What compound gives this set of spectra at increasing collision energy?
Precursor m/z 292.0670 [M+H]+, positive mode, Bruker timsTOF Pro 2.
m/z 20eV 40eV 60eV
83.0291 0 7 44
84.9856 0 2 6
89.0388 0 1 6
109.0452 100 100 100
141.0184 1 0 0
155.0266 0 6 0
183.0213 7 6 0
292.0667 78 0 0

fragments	109.0452 C7H6F+
formula	C12H10FN5OS
smiles	Cc1nn2c(SCc3cccc(F)c3)nnc2nc1O
name	3-{[(3-fluorophenyl)methyl]sulfanyl}-6-methyl-[1,2,4]triazolo[4,3-b][1,2,4]triazin-7-ol
